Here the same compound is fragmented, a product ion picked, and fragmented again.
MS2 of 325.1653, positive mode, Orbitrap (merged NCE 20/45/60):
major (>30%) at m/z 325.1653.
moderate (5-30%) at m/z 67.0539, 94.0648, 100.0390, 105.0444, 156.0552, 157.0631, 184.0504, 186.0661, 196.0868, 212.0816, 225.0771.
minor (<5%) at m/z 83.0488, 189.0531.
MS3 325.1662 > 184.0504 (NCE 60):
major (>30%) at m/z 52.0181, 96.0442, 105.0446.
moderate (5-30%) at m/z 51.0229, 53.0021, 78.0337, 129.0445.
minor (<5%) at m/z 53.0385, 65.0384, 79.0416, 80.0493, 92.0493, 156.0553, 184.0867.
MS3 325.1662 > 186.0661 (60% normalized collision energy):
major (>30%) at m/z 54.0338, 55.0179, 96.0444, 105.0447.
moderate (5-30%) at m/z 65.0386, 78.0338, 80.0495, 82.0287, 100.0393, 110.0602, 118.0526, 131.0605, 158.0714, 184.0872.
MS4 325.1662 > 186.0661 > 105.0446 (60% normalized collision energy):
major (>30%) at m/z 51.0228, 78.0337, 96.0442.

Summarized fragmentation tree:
C18H21N4O2+ -(C8H15NO)-> C10H6N3O+
C18H21N4O2+ -(C8H13NO)-> C10H8N3O+
adduct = [M+H]+
formula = C18H20N4O2
smiles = c1ccc(-c2ncc(C(=O)N(CC3CCOC3)C3CC3)cn2)nc1
